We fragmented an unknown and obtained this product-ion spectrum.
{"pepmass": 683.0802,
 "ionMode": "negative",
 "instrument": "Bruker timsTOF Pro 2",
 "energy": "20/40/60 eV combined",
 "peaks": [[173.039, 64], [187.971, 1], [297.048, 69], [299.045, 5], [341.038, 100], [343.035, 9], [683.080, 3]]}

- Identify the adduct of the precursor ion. [2M-H]-
- The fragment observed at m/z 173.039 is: C6H9N2O2S-
- State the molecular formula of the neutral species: C14H15ClN2O4S
- IHD? 8
- Substructure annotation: carboxylic acid; nitrile; sulfonamide; benzene ring; piperidine; aryl chloride
- SMILES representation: C1(C#N)CCCN(S(=O)(=O)c2cc(Cl)c(C)c(C(=O)O)c2)C1
- Compound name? 3-chloro-5-[(3-cyanopiperidin-1-yl)sulfonyl]-2-methylbenzoic acid
